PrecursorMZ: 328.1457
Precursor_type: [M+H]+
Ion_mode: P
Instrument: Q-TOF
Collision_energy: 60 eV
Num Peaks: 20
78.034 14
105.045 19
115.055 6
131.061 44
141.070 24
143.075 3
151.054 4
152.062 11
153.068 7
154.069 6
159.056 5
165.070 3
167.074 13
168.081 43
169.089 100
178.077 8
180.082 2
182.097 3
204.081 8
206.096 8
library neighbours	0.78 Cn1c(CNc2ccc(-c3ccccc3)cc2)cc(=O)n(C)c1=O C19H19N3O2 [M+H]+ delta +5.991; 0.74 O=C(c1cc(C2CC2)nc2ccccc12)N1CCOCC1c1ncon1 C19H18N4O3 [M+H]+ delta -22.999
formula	C21H17N3O
fragments	169.089 C12H11N+; 168.081 C12H10N+; 131.061 C8H7N2+
smiles	O=c1cc(CNc2ccc(-c3ccccc3)cc2)nc2ccccn12
